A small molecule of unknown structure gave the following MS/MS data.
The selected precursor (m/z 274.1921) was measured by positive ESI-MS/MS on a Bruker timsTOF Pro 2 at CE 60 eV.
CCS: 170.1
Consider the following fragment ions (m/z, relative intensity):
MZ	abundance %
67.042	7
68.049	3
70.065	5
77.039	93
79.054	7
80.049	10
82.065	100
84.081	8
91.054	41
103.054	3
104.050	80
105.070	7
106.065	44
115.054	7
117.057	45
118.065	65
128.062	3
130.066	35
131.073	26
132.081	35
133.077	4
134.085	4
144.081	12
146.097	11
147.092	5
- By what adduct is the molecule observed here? [M+H]+
- Best-fit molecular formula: C16H23N3O
- Structural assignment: O=C(CN1CCC(Nc2ccccc2)C1)NCC1CC1
